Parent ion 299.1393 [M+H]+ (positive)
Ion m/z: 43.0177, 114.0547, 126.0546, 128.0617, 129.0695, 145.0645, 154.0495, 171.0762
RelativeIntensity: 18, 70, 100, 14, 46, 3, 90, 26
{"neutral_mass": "298.1317", "candidate_formulas": "C8H20FN6O3P (+0.6 ppm), C17H18N2O3 (+0.9 ppm), C15H20F2N2S (+1.7 ppm), C14H25ClF2S (-4.5 ppm); 16 CHNOPSFCl formulas within 5 ppm", "formula": "C17H18N2O3", "fragments": "154.0495 C7H8NO3+, 126.0546 C6H8NO2+, 114.0547 C5H8NO2+", "groups": "amide; benzene ring; pyrrolidine", "smiles": "Cc1cc(COCC(=O)N2C3CCC2c2ccccc23)no1", "instrument": "Orbitrap ID-X", "collision_energy": "stepped or merged NCE 15/20/60"}
